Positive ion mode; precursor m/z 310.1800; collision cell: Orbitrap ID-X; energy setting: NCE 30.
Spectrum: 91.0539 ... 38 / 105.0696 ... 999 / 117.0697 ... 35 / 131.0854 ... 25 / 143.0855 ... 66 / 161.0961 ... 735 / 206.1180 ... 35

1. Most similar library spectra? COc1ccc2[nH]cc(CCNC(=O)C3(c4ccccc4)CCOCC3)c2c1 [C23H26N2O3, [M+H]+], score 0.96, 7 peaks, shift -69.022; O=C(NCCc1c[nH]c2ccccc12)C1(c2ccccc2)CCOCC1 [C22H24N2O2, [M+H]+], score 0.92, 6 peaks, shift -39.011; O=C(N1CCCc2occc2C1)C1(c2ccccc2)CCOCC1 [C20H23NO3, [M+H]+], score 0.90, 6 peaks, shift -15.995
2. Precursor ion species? [M+H]+
3. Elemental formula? C20H23NO2
4. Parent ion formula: C20H24NO2+
5. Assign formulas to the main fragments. 206.1180 C12H16NO2+; 161.0961 C11H13O+; 143.0855 C11H11+; 117.0697 C9H9+; 105.0696 C8H9+; 91.0539 C7H7+
6. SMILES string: CC(NC(=O)C1(c2ccccc2)CCOCC1)c1ccccc1
